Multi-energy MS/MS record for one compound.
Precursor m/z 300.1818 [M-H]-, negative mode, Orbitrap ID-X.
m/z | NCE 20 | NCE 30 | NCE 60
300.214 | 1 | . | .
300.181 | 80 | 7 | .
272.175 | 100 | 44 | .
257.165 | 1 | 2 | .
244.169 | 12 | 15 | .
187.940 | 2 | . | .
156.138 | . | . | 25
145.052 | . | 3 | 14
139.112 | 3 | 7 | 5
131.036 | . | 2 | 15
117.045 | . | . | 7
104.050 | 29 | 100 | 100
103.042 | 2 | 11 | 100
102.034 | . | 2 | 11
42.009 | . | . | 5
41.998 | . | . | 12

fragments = 104.050 C7H6N-, 103.042 C7H5N-, 102.034 C7H4N-, 41.998 CNO-
formula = C16H23N5O
smiles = CC(CC(=O)Nc1ccccc1-c1nn[nH]n1)CC(C)(C)C
